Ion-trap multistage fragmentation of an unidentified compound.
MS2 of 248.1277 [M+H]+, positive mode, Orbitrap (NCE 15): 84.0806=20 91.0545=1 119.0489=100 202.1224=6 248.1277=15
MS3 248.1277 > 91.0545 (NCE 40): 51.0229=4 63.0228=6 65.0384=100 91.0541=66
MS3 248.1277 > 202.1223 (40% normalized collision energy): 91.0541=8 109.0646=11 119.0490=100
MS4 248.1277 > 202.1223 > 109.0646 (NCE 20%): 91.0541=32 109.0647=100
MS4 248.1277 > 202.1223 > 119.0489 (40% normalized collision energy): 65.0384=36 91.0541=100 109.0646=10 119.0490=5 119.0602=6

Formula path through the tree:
C14H18NO3+ -(C7H11NO3)-> C7H7+
C14H18NO3+ -(CH2O2)-> C13H16NO+ -(C5H9N)-> C8H7O+
{"formula": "C14H17NO3", "name": "1-(4-METHYLBENZOYL)PIPERIDINE-2-CARBOXYLIC ACID", "smiles": "C1(C(=O)O)CCCCN1C(=O)c1ccc(C)cc1"}
